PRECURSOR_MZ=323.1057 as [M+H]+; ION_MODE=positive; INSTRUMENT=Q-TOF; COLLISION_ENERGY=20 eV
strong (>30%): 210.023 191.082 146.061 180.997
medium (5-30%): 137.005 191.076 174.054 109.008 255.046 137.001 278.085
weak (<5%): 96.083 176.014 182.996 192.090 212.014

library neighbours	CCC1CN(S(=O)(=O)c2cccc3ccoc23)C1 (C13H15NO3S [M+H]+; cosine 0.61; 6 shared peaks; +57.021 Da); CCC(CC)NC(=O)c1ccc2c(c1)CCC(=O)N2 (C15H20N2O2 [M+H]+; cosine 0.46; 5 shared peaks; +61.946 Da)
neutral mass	322.0987
formula	C15H18N2O4S
smiles	NC(=O)CN(C1CCCC1)S(=O)(=O)c1cc2ccccc2o1
name	2-(N-cyclopentyl-1-benzofuran-2-sulfonamido)acetamide
